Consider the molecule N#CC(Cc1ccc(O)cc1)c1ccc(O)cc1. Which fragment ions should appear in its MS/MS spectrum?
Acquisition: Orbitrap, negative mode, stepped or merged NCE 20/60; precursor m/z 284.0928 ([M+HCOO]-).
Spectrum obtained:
# Dominant
132.0450 / 211.0757 / 131.0372 / 238.0864 / 210.0679
# Intermediate
44.9978
# Minor
146.0239
